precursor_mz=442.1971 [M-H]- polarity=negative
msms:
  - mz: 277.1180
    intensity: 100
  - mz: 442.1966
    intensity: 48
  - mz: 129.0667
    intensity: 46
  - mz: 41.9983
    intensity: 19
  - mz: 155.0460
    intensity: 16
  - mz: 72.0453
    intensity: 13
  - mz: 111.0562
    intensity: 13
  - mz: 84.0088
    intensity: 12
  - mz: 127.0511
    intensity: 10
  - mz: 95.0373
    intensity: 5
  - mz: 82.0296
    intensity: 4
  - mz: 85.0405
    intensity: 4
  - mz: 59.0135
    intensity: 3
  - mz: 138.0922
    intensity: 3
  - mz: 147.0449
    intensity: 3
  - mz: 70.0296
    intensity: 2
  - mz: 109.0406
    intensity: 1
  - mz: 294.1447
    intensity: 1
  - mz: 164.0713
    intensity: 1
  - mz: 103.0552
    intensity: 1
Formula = C23H29N3O6
Precursor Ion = C23H28N3O6-
Fragments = 277.1180 C14H17N2O4-, 129.0667 C5H9N2O2-, 41.9983 CNO-
Diagnostic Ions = 59.0135 = acetate or sugar cross-ring ion; 41.9983 = cyanate
Smiles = Cc1cc(C(C(=O)N2CC(O)CC2C(=O)NC(CC(=O)O)c2ccccc2)C(C)C)on1
Name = VHL Ligand 8
Instrument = Orbitrap ID-X, MSn scans merged into one pseudo-MS2
Collision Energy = stepped or merged NCE 20/30/40/60
